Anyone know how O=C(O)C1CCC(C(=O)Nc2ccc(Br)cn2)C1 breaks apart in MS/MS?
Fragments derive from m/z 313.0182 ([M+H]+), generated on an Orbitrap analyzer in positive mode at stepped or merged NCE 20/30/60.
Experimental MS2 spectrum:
MZ | Rel. Int.
67.0540 | 78
141.0546 | 14
172.9709 | 85
198.9502 | 16
249.0021 | 14
267.0128 | 17
295.0079 | 100
313.0186 | 69
